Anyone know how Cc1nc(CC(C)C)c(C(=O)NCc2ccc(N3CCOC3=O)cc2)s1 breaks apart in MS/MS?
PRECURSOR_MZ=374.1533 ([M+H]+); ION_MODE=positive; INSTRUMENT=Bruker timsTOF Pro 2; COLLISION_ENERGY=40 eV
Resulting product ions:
WEAK: m/z 90.0469, 105.0705, 117.0579, 156.0847
MEDIUM: m/z 182.0640
STRONG: m/z 132.0814, 176.0712
Ion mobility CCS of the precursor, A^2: 180.4
